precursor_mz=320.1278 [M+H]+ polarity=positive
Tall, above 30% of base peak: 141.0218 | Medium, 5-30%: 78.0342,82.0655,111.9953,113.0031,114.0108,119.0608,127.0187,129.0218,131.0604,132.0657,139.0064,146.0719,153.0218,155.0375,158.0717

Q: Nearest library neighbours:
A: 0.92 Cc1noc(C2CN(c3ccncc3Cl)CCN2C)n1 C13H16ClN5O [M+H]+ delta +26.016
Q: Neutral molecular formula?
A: C15H18ClN5O
Q: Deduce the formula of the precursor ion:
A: C15H19ClN5O+
Q: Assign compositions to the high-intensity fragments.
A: 141.0218 C6H6ClN2+, 114.0108 C5H5ClN+, 82.0655 C5H8N+
Q: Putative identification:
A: 4-(3-chloropyridin-4-yl)-2-(3-cyclopropyl-1,2,4-oxadiazol-5-yl)-1-methylpiperazine
Q: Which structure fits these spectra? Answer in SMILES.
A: CN1CCN(c2ccncc2Cl)CC1c1nc(C2CC2)no1
Q: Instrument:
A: Bruker timsTOF Pro 2
Q: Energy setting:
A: 60 eV
Q: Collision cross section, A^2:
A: 171.3
